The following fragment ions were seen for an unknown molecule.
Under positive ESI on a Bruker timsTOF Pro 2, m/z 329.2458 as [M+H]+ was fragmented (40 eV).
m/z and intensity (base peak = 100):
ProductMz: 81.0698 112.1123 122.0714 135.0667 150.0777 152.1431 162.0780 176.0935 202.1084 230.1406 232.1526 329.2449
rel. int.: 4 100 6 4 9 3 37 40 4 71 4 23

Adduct [M+H]+ -> M = 329.2458 - 1.0073 = 328.2385 Da
The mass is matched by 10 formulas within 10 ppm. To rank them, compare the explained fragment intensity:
C18H28N6 +3.0 ppm, 99%
C15H29FN6O -0.5 ppm, 40%
C15H32N6S -7.3 ppm, 40%
C17H32N2O4 +7.1 ppm, 39%
C17H33ClN4 -2.6 ppm, 38%
Preferred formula C18H28N6 -- +3.0 ppm, RDBE 8, strongest fragment support.
Fragment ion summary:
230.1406 C12H16N5+, loss of C6H13N
202.1084 C10H12N5+, loss of C8H17N
176.0935 C8H10N5+, loss of C10H19N
162.0780 C7H8N5+, loss of C11H21N
150.0777 C6H8N5+, loss of C12H21N
135.0667 C6H7N4+, loss of C12H22N2
112.1123 C7H14N+, loss of C11H15N5
81.0698 C6H9+, loss of C12H20N6
Each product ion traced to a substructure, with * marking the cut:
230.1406 *CC1CCCN(c2cc(C)nc3ncnn23)C1
150.0777 *N(*)c1cc(C)nc2ncnn12
135.0667 *c1cc(C)nc2ncnn12
112.1123 *CN1CCCCCC1
Record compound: 1-[(1-{5-methyl-[1,2,4]triazolo[1,5-a]pyrimidin-7-yl}piperidin-3-yl)methyl]azepane [C18H28N6] Cc1cc(N2CCCC(CN3CCCCCC3)C2)n2ncnc2n1
